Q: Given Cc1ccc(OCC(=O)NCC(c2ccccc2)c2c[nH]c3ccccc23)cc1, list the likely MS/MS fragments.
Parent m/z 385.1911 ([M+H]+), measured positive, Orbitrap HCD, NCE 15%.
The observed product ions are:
# >30%
220.112 [C16H14N+] / 268.133 [C17H18NO2+]
# 5-30%
132.080 [C9H10N+]
# <5%
120.080 [C8H10N+] / 240.138 [C16H18NO+] / 385.191 [C25H25N2O2+]
